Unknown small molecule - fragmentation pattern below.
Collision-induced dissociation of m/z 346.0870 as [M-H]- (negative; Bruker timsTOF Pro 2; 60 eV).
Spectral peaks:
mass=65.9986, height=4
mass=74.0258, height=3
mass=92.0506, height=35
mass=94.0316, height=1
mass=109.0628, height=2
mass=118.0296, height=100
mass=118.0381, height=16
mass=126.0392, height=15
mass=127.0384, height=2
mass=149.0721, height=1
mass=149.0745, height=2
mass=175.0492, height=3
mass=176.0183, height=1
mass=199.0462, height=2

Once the [M-H]- adduct is accounted for, M = 346.0870 + 1.0073 = 347.0943 Da.
Within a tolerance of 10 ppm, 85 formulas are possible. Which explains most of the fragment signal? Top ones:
C16H17N3O4S +0.9 ppm, 100%
C13H18FN3O5S -2.4 ppm, 100%
C11H12F3N7O3 -3.2 ppm, 100%
C13H15F2N3O6 +4.0 ppm, 100%
No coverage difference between C16H17N3O4S and C11H12F3N7O3 was observed; formula = C16H17N3O4S (+0.9 ppm, RDBE 10).
Annotated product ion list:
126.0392 C6H8NS-, loss of C10H8N2O4
118.0296 C7H4NO-, loss of C9H12N2O3S
92.0506 C6H6N-, loss of C10H10N2O4S
65.9986 C3NO-, loss of C13H16N2O3S
Q: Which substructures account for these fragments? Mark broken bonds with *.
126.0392 *c1cnc(C(C)C)s1
92.0506 *Nc1ccc(*)cc1
Answer: C16H17N3O4S, CC(C)c1ncc(C(=O)Nc2ccc(C(=O)NCC(=O)O)cc2)s1
